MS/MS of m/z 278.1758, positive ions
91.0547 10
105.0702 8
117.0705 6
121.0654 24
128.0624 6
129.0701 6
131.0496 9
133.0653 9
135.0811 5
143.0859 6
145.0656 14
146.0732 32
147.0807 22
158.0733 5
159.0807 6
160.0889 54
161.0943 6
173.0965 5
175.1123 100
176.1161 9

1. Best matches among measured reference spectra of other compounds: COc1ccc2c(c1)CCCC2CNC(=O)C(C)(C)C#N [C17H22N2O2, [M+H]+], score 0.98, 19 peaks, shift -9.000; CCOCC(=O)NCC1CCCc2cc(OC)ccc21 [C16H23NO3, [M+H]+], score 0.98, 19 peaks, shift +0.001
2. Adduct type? [M+H]+
3. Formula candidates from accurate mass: C9H23N7OS (+0.2 ppm), C13H24FNO4 (-1.5 ppm), C16H23NO3 (+2.6 ppm), C14H20FN5 (-6.3 ppm), C10H24N5O2P (+6.4 ppm); 9 CHNOPSFCl formulas within 10 ppm
4. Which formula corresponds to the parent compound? C16H23NO3
5. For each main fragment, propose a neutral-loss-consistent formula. 175.1123 C12H15O+, 160.0889 C11H12O+, 146.0732 C10H10O+
6. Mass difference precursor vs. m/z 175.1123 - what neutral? C4H9NO2
7. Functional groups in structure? amide; methoxy; benzene ring
8. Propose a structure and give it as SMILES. COc1ccc2c(c1)CCCC2CNC(=O)C(C)OC
9. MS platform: Bruker timsTOF Pro 2
10. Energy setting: 40 eV
11. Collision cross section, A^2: 162.9
